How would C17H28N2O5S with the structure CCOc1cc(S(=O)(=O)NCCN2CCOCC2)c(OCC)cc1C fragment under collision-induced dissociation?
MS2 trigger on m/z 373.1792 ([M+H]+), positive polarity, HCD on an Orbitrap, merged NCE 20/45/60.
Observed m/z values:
minor [<5%]: 42.034 [C2H4N+]; 83.990; 95.085; 139.039; 171.011; 199.042 [C9H11O3S+]; 261.091 | intermediate [5-30%]: 70.065 [C4H8N+]; 84.081 [C5H10N+]; 100.075 [C5H10NO+]; 151.075 [C9H11O2+]; 193.064 [C6H13N2O3S+]; 262.099 | dominant [>30%]: 114.091 [C6H12NO+]; 373.178 [C17H29N2O5S+]
